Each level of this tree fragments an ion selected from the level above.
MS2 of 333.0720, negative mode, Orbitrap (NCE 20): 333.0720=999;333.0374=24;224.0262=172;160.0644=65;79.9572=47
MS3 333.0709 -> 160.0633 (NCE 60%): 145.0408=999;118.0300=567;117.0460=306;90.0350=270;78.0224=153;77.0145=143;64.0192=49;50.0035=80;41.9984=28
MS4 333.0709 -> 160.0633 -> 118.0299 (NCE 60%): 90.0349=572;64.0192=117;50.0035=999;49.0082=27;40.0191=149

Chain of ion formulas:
C16H14FN2O3S- -(C7H6FO2S)-> C9H8N2O- -(C2H4N)-> C7H4NO-
Question: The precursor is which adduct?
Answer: [M-H]-
Question: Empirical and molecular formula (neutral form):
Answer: C16H15FN2O3S
Question: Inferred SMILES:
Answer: N(c1ccc2c(c1)CC(=O)N2C)S(=O)(=O)Cc1ccc(F)cc1
